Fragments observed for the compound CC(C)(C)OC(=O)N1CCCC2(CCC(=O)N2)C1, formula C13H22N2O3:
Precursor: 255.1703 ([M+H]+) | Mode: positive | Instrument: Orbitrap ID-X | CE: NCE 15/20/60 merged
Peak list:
below 5%	155.1175 [C8H15N2O+] 57.0696 [C4H9+]
5-30%	181.0971 [C9H13N2O2+] 127.0861 [C6H11N2O+] 140.0703 [C7H10NO2+]
above 30% of base peak	199.1077 [C9H15N2O3+] 96.0803 [C6H10N+]
